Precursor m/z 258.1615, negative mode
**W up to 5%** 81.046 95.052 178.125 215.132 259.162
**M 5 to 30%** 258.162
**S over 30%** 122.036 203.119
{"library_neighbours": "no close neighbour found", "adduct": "[M-H]-", "formula": "C15H21N3O", "fragments": "203.119 C12H15N2O-; 178.125 C11H16NO-; 122.036 C5H4N3O-", "groups": "amide; pyrazole", "smiles": "Cc1cc(NC(=O)C23CC4CC(CC(C4)C2)C3)[nH]n1", "name": "N-(3-methyl-1H-pyrazol-5-yl)adamantane-1-carboxamide", "instrument": "Bruker timsTOF Pro 2", "collision_energy": "60 eV", "ccs": "168.5"}
